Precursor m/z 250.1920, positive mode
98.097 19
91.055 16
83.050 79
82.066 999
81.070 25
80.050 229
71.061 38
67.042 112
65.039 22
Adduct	[M+H]+
Formula	C14H23N3O
Fragments	82.066 C5H8N+, 67.042 C4H5N+
Smiles	C1CCC(c2noc(CC3CCNCC3)n2)CC1
Instrument	Bruker timsTOF Pro 2
Collision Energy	60 eV
Ccs	164.5
